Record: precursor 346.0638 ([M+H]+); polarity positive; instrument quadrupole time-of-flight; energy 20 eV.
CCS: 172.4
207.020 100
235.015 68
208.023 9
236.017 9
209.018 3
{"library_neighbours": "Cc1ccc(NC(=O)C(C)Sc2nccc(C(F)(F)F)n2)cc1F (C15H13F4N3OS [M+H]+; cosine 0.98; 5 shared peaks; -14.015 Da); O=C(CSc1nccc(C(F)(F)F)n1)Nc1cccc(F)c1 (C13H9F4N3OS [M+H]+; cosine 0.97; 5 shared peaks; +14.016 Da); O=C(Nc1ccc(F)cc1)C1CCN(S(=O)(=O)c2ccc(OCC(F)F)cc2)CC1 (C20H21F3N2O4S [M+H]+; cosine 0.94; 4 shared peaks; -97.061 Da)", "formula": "C14H11F4N3OS", "fragments": "235.015 C8H6F3N2OS+", "smiles": "CC(Sc1nccc(C(F)(F)F)n1)C(=O)Nc1ccccc1F"}
